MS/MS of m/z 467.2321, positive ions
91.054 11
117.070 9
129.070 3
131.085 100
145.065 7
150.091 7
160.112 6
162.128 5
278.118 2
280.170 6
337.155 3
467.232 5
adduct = [M+H]+
formula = C30H30N2O3
fragments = 280.170 C19H22NO+; 162.128 C11H16N+; 160.112 C11H14N+; 150.091 C9H12NO+; 145.065 C10H9O+; 131.085 C10H11+; 117.070 C9H9+; 91.054 C7H7+
smiles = CN(C(=O)C1C2C3C=CC(C4C(=O)N(Cc5ccccc5)C(=O)C34)C12)C1CC(c2ccccc2)C1
instrument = Orbitrap ID-X
collision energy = NCE 30%
